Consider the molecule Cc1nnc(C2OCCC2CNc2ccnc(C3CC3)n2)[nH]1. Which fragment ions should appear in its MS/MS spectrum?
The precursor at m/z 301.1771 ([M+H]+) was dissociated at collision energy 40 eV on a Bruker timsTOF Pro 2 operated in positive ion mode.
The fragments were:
strong (>30%): 136.087 [C7H10N3+] 148.087 [C8H10N3+] 166.098 [C8H12N3O+]
medium (5-30%): 83.050 [C5H7O+] 96.056 [C4H6N3+] 112.051 [C4H6N3O+] 119.061 [C7H7N2+] 138.103 [C7H12N3+] 154.098 [C7H12N3O+]
weak (<5%): 95.061 107.061 [C6H7N2+] 110.035 [C4H4N3O+] 124.087 [C6H10N3+] 301.177 [C15H21N6O+]
